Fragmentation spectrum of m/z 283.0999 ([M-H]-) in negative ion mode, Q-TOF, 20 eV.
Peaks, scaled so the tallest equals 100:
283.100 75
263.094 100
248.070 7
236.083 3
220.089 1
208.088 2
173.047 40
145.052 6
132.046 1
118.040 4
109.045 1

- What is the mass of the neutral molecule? 284.1073
- Calculated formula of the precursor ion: C15H12FN4O-
- Annotated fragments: 263.094 C15H11N4O-, 248.070 C14H8N4O-, 173.047 C8H5N4O-
- Which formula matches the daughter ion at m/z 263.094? C15H11N4O-
- Determine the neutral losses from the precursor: FH (hydrogen fluoride) to 263.094
- What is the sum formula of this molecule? C15H13FN4O
- Rings/DBs: 11
- What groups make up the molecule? amide; benzene ring; pyridine; imidazole; aryl fluoride
- Connectivity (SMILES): Cc1cccc(C(=O)NCc2nc3cccnc3[nH]2)c1F
